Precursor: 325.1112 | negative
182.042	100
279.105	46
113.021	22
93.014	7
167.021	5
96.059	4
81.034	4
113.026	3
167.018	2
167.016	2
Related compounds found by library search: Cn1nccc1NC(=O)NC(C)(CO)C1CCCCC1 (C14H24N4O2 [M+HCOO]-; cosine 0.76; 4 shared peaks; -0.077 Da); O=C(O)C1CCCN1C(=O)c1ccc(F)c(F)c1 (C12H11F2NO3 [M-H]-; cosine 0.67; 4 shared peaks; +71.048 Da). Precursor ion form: [M+HCOO]-. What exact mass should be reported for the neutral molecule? 280.1136. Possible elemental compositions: C13H14F2N4O (-2.0 ppm), C9H21N4O2PS (+2.5 ppm), C8H20N6OS2 (-3.6 ppm), C11H16N6OS (+8.5 ppm); 22 CHNOPSFCl formulas within 10 ppm. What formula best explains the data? C13H14F2N4O. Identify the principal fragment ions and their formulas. 279.105 C13H13F2N4O-; 182.042 C9H6F2NO-; 113.021 C6H3F2-; 93.014 C6H2F-. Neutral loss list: CH2O2 (formic acid from the adduct) to 279.105. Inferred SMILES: CC(NC(=O)Nc1cnn(C)c1)c1ccc(F)c(F)c1. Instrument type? Bruker timsTOF Pro 2. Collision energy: 20/40/60 eV combined. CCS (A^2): 176.0.
